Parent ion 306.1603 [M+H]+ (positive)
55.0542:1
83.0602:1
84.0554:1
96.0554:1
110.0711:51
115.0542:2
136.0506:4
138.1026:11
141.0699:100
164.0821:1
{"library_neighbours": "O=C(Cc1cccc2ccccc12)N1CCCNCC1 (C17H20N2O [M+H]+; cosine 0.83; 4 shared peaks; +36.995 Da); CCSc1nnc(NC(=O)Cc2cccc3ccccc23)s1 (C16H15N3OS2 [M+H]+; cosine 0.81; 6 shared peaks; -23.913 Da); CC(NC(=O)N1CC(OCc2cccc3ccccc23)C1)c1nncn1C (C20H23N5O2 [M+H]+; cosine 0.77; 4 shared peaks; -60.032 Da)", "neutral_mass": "305.1528", "formula": "C19H19N3O", "fragments": "141.0699 C11H9+, 138.1026 C7H12N3+, 136.0506 C6H6N3O+, 110.0711 C5H8N3+", "rdbe": "12", "groups": "amide, benzene ring, pyrazole", "smiles": "O=C(Cc1ccc2ccccc2c1)Nc1cc(C2CCC2)[nH]n1", "name": "CDK5 inhibitor 20-223", "instrument": "Orbitrap ID-X", "collision_energy": "60% (normalized)"}
